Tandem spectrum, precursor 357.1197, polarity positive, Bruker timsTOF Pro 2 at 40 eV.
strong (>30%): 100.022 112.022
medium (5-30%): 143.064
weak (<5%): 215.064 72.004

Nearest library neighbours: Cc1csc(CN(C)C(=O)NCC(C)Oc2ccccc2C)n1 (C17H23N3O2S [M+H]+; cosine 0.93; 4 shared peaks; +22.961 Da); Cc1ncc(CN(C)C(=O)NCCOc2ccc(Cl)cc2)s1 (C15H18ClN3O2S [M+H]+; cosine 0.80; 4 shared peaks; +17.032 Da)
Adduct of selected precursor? [M+H]+
Neutral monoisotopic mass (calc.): 356.1119
Composition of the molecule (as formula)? C15H18F2N4O2S
Which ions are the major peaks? 143.064 C6H11N2S+, 112.022 C5H6NS+
To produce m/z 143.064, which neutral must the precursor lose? C9H8F2N2O2
Structure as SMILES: N(C)(Cc1nc(C)cs1)C(=O)NCc1ccnc(OCC(F)F)c1
